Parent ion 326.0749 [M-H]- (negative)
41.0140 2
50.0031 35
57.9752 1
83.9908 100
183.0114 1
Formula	C12H17N5O2S2
Fragments	83.9908 C3H2NS-
Smiles	COCCc1nsc(NC(C)CNC(=O)c2ccsn2)n1
Instrument	Orbitrap ID-X
Collision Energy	60% (normalized)
